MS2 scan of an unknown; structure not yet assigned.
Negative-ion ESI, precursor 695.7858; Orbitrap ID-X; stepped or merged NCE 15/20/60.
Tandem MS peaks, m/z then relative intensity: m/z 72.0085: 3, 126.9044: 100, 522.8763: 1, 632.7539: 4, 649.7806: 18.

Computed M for [M+HCOO]-: 695.7858 - 44.9982 = 650.7876
Elemental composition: C15H12I3NO4, -3.8 ppm, RDBE 9.
Consistent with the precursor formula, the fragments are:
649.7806 C15H11I3NO4-, loss of formic acid from the adduct (CH2O2)
632.7539 C15H8I3O4-, loss of CH5NO2
126.9044 I-, loss of C16H13I2NO6; iodide
72.0085 C2H2NO2-, loss of C14H11I3O4
Top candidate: liothyronine, C15H12I3NO4, SMILES NC(Cc1cc(I)c(Oc2ccc(O)c(I)c2)c(I)c1)C(=O)O
Pathway/superclass/class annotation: Amino acids and Peptides; Small peptides
